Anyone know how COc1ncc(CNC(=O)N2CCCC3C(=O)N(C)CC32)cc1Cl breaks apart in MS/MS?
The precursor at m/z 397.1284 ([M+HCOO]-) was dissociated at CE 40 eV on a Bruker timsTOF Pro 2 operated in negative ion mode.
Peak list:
m/e: 96.044 112.999 151.088 153.100 153.103 169.015 169.019 169.027 197.012 351.124 351.134 352.129
Abundance: 108 83 108 199 1000 74 113 104 756 86 222 54
assignment: [C5H6NO-] - [C8H11N2O-] - [C8H13N2O-] - [C7H6ClN2O-] - [C8H6ClN2O2-] [C16H20ClN4O3-] - [C16H21ClN4O3-]
Ion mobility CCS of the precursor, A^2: 196.3
